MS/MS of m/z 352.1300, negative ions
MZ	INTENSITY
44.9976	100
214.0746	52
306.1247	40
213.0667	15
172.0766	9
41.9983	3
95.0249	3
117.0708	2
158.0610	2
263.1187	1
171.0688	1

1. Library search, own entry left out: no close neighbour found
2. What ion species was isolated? [M+HCOO]-
3. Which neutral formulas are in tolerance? C8H15F2N9O2 (+0.4 ppm), C18H17N3O2 (-0.9 ppm), C13H18ClN7 (+1.9 ppm), C12H23Cl2N5 (-4.1 ppm), C11H14FN9O (+4.1 ppm); 16 CHNOPSFCl formulas within 5 ppm
4. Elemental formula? C18H17N3O2
5. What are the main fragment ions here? 306.1247 C18H16N3O2-, 214.0746 C12H10N2O2-, 213.0667 C12H9N2O2-, 172.0766 C11H10NO-
6. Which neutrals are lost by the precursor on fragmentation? CH2O2 (formic acid from the adduct) to 306.1247
7. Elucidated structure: Cc1ccc(-c2cc(CC(=O)NCc3cccnc3)no2)cc1
8. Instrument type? Orbitrap ID-X, MSn scans merged into one pseudo-MS2
9. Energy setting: merged NCE 15/20/40/60
